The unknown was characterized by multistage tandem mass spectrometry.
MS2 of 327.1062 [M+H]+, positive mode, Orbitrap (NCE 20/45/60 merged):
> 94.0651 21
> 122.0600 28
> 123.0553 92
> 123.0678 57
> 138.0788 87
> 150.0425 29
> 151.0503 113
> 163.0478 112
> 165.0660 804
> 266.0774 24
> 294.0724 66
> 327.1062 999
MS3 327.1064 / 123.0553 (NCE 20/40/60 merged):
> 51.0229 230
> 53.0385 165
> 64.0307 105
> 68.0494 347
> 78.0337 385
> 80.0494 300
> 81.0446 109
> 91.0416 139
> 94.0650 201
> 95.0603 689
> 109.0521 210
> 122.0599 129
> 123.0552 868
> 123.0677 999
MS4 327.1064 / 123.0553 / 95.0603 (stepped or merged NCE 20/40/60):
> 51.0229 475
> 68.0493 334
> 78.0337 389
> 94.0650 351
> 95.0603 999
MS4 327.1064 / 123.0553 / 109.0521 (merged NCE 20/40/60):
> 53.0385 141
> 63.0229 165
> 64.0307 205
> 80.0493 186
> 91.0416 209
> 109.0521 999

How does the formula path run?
C14H14F3N4O2+, minus C8H7F3N2O gives C6H7N2O+, minus CO gives C5H7N2+
C14H14F3N4O2+, minus C8H7F3N2O gives C6H7N2O+, minus N gives C6H7NO+
Q: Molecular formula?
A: C14H13F3N4O2
Q: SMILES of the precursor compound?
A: COc1cc(CNC(=O)c2cc(C(F)(F)F)nc(C)n2)ccn1
